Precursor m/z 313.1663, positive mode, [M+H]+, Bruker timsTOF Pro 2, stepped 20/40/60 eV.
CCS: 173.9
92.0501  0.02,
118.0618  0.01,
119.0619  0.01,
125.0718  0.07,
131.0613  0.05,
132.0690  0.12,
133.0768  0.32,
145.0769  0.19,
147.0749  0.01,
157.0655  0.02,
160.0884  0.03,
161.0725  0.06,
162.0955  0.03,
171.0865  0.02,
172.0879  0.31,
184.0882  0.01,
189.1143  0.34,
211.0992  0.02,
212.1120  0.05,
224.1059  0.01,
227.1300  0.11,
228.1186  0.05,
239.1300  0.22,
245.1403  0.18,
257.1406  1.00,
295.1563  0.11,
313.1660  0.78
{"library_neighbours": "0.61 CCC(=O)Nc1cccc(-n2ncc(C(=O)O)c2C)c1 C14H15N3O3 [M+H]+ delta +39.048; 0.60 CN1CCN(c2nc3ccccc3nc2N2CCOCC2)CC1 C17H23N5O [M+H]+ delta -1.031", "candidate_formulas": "C17H20N4O2 (+1.3 ppm), C9H24N6O4S (+3.4 ppm), C17H25FO2S (+9.9 ppm); 32 CHNOPSFCl formulas within 10 ppm", "formula": "C17H20N4O2", "fragments": "257.1406 C14H17N4O+, 245.1403 C13H17N4O+, 239.1300 C14H15N4+, 189.1143 C10H13N4+, 172.0879 C10H10N3+, 145.0769 C9H9N2+, 133.0768 C8H9N2+, 132.0690 C8H8N2+", "smiles": "n1c(CN2CC(C)C(=O)N(C)c3ccccc32)noc1C1CC1"}
